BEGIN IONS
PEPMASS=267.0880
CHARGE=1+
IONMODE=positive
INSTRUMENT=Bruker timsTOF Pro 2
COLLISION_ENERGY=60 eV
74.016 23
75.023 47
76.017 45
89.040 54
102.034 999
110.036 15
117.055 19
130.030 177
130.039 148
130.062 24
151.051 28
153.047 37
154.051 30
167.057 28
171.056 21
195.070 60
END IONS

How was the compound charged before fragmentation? [M+H-NH3]+. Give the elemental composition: C14H13N5O2. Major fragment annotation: 130.030 C8H4NO+; 102.034 C7H4N+; 89.040 C7H5+. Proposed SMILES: N#Cc1ccc(C(=O)Nc2ccn(CCC(N)=O)n2)cc1.
